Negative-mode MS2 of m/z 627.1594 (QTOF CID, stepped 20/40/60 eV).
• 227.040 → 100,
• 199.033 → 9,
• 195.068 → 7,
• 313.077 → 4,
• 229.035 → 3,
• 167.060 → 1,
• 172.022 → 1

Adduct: [2M-H]-
Formula: C15H14N4O2S
Fragments: 227.040 C11H7N4S-; 195.068 C11H7N4-
Smiles: c1ccccc1-c1nnc2ccc(SCC(C)C(=O)O)nn12
